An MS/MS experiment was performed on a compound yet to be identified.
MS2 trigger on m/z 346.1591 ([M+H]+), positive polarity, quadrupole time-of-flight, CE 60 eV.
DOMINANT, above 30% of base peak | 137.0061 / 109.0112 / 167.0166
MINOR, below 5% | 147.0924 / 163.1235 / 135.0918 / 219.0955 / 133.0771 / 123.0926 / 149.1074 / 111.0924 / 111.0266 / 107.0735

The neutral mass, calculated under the [M+H]+ assumption, is 346.1591 - 1.0073 = 345.1518 Da.
Formula: C18H23N3O2S, +2.1 ppm, RDBE 9 (one of 59 candidates at 10 ppm).
Identify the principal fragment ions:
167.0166 C8H7O2S+, loss of C10H17N3
147.0924 C9H11N2+, loss of C9H13NO2S
137.0061 C7H5OS+, loss of C11H19N3O
109.0112 C6H5S+, loss of C12H19N3O2
Substructure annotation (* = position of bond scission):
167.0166 *C(=O)c1cc2c(s1)CCOC2
147.0924 *CCC(*)c1c(C)nn(C)c1C
137.0061 *c1cc2c(s1)CCOC2
Spectrum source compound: C1CCN(C(=O)c2cc3c(s2)CCOC3)C1c1c(C)nn(C)c1C, C18H23N3O2S.
